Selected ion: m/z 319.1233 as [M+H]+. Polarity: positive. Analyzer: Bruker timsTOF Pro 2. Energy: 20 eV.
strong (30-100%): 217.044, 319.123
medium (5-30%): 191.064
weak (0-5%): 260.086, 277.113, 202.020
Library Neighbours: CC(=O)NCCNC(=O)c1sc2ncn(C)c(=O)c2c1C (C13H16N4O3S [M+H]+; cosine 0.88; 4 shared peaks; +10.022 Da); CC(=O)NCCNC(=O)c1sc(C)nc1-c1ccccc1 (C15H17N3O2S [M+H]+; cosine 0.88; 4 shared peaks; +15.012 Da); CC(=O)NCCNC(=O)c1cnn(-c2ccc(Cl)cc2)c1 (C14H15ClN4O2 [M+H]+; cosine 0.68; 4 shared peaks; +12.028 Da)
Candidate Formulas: C14H23ClN2O2S (-2.7 ppm), C15H18N4O2S (+3.1 ppm), C7H14F4N8O2 (-4.9 ppm); 59 CHNOPSFCl formulas within 10 ppm
Formula: C15H18N4O2S
Name: N-(2-{[2-(methylsulfanyl)-1-phenyl-1H-imidazol-5-yl]formamido}ethyl)acetamide
Smiles: CSc1ncc(C(=O)NCCNC(C)=O)n1-c1ccccc1
